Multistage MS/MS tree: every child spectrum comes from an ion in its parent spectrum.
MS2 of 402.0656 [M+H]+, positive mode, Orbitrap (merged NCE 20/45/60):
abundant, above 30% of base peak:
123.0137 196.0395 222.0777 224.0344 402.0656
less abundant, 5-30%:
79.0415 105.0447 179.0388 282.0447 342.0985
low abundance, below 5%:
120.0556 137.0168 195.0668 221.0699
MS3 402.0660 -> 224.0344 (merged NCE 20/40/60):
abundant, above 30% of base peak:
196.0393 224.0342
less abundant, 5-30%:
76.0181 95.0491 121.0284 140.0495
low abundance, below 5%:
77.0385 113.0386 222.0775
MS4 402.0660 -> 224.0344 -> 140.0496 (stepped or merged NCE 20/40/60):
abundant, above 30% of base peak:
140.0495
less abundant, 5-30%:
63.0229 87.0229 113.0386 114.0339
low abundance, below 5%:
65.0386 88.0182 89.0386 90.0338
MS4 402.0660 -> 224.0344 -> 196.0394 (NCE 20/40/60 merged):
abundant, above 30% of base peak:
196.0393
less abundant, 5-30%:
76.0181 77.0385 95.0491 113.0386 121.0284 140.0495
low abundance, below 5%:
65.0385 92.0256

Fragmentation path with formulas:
C20H12N5O3S+ -(C7H6N4S)-> C13H6NO3+ -(CO)-> C12H6NO2+
{"formula": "C20H11N5O3S", "smiles": "N=C1C(=Cc2coc3ccccc3c2=O)C(=O)N=C2SC(c3ccncc3)=NN12"}
